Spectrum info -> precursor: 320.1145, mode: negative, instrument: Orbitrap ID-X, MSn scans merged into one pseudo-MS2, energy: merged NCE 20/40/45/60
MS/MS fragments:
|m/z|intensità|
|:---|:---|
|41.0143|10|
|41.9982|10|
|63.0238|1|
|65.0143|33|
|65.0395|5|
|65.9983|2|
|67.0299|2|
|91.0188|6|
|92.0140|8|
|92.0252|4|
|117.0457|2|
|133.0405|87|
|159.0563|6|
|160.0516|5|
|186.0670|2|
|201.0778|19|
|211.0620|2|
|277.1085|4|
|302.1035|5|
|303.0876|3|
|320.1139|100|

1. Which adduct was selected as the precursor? [M-H]-
2. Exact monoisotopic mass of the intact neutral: 321.1226
3. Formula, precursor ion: C17H14N5O2-
4. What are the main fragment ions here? 302.1035 C17H12N5O-; 277.1085 C16H13N4O-; 201.0778 C10H9N4O-; 133.0405 C7H5N2O-; 92.0252 C4H2N3-; 91.0188 C6H3O-; 65.0395 C5H5-; 41.9982 CNO-
5. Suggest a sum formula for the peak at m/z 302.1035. C17H12N5O-
6. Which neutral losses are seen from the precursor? H2O (water) to 302.1035; CHNO (isocyanic acid) to 277.1085
7. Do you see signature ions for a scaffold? 41.9982 = cyanate
8. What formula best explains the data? C17H15N5O2
9. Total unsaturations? 13
10. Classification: Benzenoids > Benzene and substituted derivatives > Benzoic acids and derivatives
11. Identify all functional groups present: amide; phenol; aniline nitrogen; benzene ring; pyrimidine
12. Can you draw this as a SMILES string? NC(=O)c1ccccc1Nc1ccnc(Nc2cccc(O)c2)n1
